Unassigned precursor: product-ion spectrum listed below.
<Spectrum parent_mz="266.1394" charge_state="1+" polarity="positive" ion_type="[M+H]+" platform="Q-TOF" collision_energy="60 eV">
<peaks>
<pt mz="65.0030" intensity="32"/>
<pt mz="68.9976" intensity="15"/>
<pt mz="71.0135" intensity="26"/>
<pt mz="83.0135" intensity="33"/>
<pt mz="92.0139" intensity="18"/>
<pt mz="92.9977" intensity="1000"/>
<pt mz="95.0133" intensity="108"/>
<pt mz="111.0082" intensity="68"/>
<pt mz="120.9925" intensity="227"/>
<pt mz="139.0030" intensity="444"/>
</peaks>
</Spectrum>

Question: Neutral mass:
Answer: 265.1314
Question: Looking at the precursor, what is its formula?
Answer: C14H20NO4+
Question: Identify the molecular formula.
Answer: C14H19NO4
Question: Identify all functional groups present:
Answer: carboxylic acid; amide; furan
Question: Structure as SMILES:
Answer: CC1CC1CN(C(=O)c1cc(C(=O)O)co1)C(C)C
